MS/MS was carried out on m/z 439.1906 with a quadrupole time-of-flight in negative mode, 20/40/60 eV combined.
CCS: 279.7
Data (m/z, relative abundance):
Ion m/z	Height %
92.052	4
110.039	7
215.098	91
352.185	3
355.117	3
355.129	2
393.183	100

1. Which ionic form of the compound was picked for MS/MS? [M+HCOO]-
2. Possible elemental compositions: C21H23FN6O (+1.7 ppm), C17H32Cl2N4O2 (+5.5 ppm), C10H29Cl2FN10O (+9.4 ppm); 86 CHNOPSFCl formulas within 10 ppm
3. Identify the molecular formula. C21H23FN6O
4. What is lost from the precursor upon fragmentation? CH2O2 (formic acid from the adduct) to 393.183
5. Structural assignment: Cc1nnc2n1CC(NC(=O)c1nn(-c3cccc(F)c3)c3c1CCCC3)CC2
